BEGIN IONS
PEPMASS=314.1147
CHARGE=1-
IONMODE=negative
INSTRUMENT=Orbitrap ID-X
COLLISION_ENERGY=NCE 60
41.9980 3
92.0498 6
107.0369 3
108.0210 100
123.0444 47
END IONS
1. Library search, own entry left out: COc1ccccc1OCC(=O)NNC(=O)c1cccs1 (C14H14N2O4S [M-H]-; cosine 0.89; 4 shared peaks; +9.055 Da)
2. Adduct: [M-H]-
3. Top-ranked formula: C16H17N3O4
4. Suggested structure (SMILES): c1ccc(OC)c(OCC(=O)NNC(=O)Nc2ccccc2)c1
5. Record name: 2-[(2-methoxyphenoxy)acetyl]-N-phenylhydrazinecarboxamide
